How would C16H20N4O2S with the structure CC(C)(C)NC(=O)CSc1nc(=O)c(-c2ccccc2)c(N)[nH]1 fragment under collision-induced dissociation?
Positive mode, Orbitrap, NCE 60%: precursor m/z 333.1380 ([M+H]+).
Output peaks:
above 30% of base peak at m/z 173.0707 [C10H9N2O+], 203.0271 [C10H7N2OS+].
5-30% at m/z 57.0696 [C4H9+], 71.9899 [C2H2NS+], 103.0539, 117.0114, 131.0601, 144.0441, 215.0272 [C11H7N2OS+], 232.0537 [C11H10N3OS+].
below 5% at m/z 83.9899, 116.0492, 126.9957 [C4H3N2OS+], 160.0212, 175.0322 [C9H7N2S+], 187.0322 [C10H7N2S+].
